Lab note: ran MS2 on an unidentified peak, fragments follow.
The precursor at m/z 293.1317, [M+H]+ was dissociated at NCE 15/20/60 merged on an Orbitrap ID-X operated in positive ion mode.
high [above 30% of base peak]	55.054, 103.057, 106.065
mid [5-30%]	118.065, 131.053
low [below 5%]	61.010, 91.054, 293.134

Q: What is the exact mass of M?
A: 292.1245
Q: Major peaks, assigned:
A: 131.053 C6H11OS+, 118.065 C8H8N+, 106.065 C7H8N+, 103.057 C5H11S+, 55.054 C4H7+
Q: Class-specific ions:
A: 91.054 = benzyl/tropylium
Q: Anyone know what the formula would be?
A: C15H20N2O2S
Q: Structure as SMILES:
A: CSCC(C)(C)C(=O)N1CC(=O)Nc2ccccc2C1
